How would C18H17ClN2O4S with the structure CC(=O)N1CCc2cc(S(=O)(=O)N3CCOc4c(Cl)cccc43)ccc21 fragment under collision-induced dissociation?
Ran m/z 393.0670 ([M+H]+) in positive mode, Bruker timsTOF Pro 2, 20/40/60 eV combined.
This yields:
{"peak_list": [[393.0685, 56, "C18H18ClN2O4S+"], [226.0538, 17, "C10H12NO3S+"], [224.0384, 40, "C10H10NO3S+"], [208.0433, 6, "C10H10NO2S+"], [168.0219, 100, "C8H7ClNO+"], [161.0842, 93], [160.0766, 22, "C10H10NO+"], [154.0059, 8, "C7H5ClNO+"], [140.0270, 24, "C7H7ClN+"], [134.0606, 19, "C8H8NO+"], [133.0530, 14], [119.0734, 47, "C8H9N+"], [118.0657, 77, "C8H8N+"], [105.0574, 7, "C7H7N+"], [104.0499, 9, "C7H6N+"], [91.0547, 5, "C7H7+"]]}
CCS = 188.6
